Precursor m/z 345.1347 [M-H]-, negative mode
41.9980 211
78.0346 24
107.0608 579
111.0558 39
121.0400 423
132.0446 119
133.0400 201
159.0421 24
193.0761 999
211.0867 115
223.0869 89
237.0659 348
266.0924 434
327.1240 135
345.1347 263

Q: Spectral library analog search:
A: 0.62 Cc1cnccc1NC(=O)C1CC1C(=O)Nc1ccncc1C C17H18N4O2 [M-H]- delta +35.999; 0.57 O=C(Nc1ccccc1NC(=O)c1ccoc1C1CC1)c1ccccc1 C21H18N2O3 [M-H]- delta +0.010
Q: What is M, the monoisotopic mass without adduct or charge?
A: 346.1430
Q: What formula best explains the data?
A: C20H18N4O2
Q: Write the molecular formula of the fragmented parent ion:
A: C20H17N4O2-
Q: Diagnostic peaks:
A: 41.9980 = cyanate
Q: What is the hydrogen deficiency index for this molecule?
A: 14
Q: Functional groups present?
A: amide; benzene ring; pyridine
Q: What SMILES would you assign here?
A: n1ccc(C)cc1NC(=O)c1cccc(NC(=O)c2cccnc2)c1C
Q: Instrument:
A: Orbitrap ID-X
Q: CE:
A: NCE 45
